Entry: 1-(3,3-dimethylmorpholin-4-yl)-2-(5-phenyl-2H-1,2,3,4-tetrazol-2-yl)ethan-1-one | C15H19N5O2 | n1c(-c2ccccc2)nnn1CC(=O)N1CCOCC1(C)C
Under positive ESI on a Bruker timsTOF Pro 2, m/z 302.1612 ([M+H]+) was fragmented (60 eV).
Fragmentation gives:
72.0447 [69] <C3H6NO+>; 77.0391 [36] <C6H5+>; 84.0813 [63] <C5H10N+>; 86.0606 [56] <C4H8NO+>; 86.0969 [37] <C5H12N+>; 104.0498 [58] <C7H6N+>; 114.0917 [100] <C6H12NO+>; 128.1072 [36] <C7H14NO+>
Collision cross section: 177.5
